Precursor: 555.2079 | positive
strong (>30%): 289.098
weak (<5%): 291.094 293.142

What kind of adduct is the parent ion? [2M+Na]+. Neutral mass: 266.1089. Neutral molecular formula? C13H18N2O2S. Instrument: Bruker timsTOF Pro 2. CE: 20 eV. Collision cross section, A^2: 227.2.
